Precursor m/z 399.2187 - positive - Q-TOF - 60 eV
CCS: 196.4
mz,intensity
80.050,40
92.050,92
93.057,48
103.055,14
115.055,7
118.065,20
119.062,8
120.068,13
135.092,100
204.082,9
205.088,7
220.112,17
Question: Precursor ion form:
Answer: [M+H]+
Question: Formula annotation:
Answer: C25H26N4O
Question: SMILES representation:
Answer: CCN(Cc1ccncc1)C(=O)NCC(c1ccccc1)c1c[nH]c2ccccc12
